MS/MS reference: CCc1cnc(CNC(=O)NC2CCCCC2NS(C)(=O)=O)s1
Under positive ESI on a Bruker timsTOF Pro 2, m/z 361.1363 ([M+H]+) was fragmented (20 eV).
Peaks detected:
|m/e|RA|
|:---|:---|
|126.0381|34|
|143.0646|100|
|169.0437|29|
|176.0751|2|
|193.1012|85|
|361.1371|30|
CCS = 179.6
